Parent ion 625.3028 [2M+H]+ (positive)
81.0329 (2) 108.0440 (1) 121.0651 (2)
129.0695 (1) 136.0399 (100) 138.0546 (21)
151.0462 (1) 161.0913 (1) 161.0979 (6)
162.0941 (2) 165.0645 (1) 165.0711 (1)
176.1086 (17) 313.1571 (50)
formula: C18H20N2O3
fragments: 176.1086 C11H14NO+, 161.0979 C11H13O+, 138.0546 C7H8NO2+, 136.0399 C7H6NO2+
smiles: COc1cccc(C2CCCN2C(=O)c2ccc(=O)n(C)c2)c1
instrument: Bruker timsTOF Pro 2
collision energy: 60 eV
ccs: 254.0
